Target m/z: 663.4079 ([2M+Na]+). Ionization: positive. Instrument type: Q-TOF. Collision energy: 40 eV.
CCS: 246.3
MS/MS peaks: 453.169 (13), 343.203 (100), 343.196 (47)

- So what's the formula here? C18H28N2O3
- How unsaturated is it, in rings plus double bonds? 6
